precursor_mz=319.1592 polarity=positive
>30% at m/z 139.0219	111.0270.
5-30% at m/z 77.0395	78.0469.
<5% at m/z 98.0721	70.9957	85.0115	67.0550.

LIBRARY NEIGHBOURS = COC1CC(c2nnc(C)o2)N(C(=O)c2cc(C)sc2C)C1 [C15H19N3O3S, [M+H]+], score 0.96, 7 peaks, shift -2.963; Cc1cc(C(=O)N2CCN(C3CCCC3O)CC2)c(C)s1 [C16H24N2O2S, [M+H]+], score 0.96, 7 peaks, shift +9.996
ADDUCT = [M+H]+
CANDIDATE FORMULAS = C12H25ClF2N2O3 (-0.8 ppm), C16H28ClO2P (+1.2 ppm), C16H22N4OS (+1.5 ppm), C10H22ClF3N6 (-8.6 ppm), C13H26N4OS2 (-9.1 ppm); 33 CHNOPSFCl formulas within 10 ppm
FORMULA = C16H22N4OS
FRAGMENTS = 139.0219 C7H7OS+, 111.0270 C6H7S+
SMILES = s1c(C)cc(C(=O)N2CCCC(n3nc(C)nc3C)C2)c1C
NAME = 3-(3,5-dimethyl-1H-1,2,4-triazol-1-yl)-1-(2,5-dimethylthiophene-3-carbonyl)piperidine
INSTRUMENT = Bruker timsTOF Pro 2
COLLISION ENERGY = 60 eV
CCS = 175.6
